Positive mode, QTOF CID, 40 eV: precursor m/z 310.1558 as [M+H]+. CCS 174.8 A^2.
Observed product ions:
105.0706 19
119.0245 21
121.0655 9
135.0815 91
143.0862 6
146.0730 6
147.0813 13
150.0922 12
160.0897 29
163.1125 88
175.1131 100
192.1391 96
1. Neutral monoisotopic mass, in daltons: 309.1477
2. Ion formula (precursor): C18H20N3O2+
3. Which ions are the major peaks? 192.1391 C12H18NO+, 175.1131 C12H15O+, 135.0815 C9H11O+
4. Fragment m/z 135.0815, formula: C9H11O+
5. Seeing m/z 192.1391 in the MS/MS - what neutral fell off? C6H2N2O
6. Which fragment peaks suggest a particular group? 121.0655 = methoxybenzyl
7. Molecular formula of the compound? C18H19N3O2
8. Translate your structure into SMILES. COc1ccc2c(c1)C(C)CN(C(=O)c1cc(C#N)c[nH]1)CC2
